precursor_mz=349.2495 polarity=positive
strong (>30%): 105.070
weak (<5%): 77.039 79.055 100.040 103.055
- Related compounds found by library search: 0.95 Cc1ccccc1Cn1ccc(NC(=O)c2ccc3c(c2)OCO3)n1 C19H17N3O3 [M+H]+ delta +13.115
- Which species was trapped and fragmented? [M+H]+
- Anyone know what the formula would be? C20H32N2O3
- Report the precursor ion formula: C20H33N2O3+
- SMILES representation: Cc1ccc(CN(CCO)C(=O)NCC2CCOC2C(C)(C)C)cc1
- Instrument: Bruker timsTOF Pro 2
- Collision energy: 40 eV
- CCS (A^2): 187.5
